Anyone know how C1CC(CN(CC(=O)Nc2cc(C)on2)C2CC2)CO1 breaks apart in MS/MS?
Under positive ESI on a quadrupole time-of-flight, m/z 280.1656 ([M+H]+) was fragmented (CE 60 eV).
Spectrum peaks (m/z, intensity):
strong (>30%): 84.081
medium (5-30%): 72.081 82.066 83.050 99.056 111.056 112.076
weak (<5%): 68.013 68.051 69.057 78.035 84.045
